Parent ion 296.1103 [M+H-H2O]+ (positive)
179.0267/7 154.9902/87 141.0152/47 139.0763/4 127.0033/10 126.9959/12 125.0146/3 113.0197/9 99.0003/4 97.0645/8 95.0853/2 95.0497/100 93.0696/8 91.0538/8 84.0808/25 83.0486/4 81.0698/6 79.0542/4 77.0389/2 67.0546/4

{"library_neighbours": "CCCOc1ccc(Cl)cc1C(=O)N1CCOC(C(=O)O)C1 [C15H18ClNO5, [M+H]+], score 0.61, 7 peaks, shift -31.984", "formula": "C15H17F2NO4", "diagnostic_ions": "77.0389 = phenyl", "rdbe": "7", "smiles": "O=C(NCC(C(=O)O)C1CCOCC1)c1cc(F)cc(F)c1", "instrument": "Bruker timsTOF Pro 2", "collision_energy": "40 eV", "ccs": "168.7"}
